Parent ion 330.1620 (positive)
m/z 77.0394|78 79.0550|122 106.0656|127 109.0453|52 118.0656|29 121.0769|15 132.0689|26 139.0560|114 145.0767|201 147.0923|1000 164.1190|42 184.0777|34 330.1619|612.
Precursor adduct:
[M+H]+
Candidate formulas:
C10H22ClF2N7O (+1.5 ppm), C18H20FN3O2 (+2.3 ppm), C21H19N3O (+5.8 ppm); 43 CHNOPSFCl formulas within 10 ppm
Suggest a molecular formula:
C18H20FN3O2
For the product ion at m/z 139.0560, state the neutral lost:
C10H13N3O
Any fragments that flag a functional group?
109.0453 = fluorobenzyl
Top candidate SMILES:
COc1ccc(F)cc1CC(=O)NC1CCCc2nc(C)ncc21
MS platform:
Bruker timsTOF Pro 2
Which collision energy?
stepped 20/40/60 eV
CCS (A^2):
174.8
